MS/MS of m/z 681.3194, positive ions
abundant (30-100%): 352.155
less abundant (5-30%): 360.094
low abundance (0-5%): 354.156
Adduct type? [2M+Na]+. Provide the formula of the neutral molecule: C17H20FN5O. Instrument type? Bruker timsTOF Pro 2. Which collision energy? 20 eV. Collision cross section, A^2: 260.7.
